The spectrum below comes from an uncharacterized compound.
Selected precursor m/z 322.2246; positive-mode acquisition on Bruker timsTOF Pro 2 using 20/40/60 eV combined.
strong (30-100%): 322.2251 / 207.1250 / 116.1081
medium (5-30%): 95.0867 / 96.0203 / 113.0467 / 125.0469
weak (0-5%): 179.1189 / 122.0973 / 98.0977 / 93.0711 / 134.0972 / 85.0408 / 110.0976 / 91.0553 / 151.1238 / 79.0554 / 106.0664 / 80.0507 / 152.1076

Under [M+H]+, neutral M equals 322.2246 - 1.0073 = 321.2173 Da.
10 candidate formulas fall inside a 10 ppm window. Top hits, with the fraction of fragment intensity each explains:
C14H32N3O3P -2.5 ppm, 81%
C16H27N5O2 +2.6 ppm, 100%
C11H28ClN9 +5.3 ppm, 84%
The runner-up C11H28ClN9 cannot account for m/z 113.0467, which C16H27N5O2 explains as C3H5N4O+.
Given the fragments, C16H27N5O2 is the most plausible formula (+2.6 ppm; RDBE 6).
Subformula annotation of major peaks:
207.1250 C10H15N4O+, loss of C6H13NO
116.1081 C6H14NO+, loss of C10H14N4O
113.0467 C3H5N4O+, loss of C13H23NO
96.0203 C3H2N3O+, loss of C13H26N2O
95.0867 C7H11+, loss of C9H17N5O2
Best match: N-{[1-(2,2-dimethylmorpholin-4-yl)cyclohexyl]methyl}-1H-1,2,3-triazole-4-carboxamide (C16H27N5O2), SMILES CC1(C)CN(C2(CNC(=O)c3c[nH]nn3)CCCCC2)CCO1
